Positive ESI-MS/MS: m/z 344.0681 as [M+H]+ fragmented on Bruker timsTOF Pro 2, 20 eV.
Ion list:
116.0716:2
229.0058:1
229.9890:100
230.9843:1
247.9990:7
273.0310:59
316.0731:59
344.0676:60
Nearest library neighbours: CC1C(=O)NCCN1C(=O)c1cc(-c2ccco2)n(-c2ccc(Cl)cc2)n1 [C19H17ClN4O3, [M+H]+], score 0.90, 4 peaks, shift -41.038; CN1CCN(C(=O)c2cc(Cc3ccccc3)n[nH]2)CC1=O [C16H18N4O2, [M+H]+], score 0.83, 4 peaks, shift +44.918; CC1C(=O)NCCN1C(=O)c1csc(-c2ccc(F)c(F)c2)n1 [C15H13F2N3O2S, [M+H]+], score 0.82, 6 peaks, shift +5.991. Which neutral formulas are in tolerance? C15H16F2NO2PS (+0.2 ppm), C14H12F3N3O2S (+1.7 ppm), C11H16F2NO7P (-7.1 ppm), C13H14FN3O5S (-8.7 ppm); 100 CHNOPSFCl formulas within 10 ppm. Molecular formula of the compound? C14H12F3N3O2S. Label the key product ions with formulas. 316.0731 C13H13F3N3OS+; 273.0310 C11H8F3N2OS+; 229.9890 C9H3F3NOS+. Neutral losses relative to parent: CO (carbon monoxide) to 316.0731. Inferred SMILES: N1CCN(C(=O)c2cccc3sc(C(F)(F)F)nc23)C(C)C1=O.
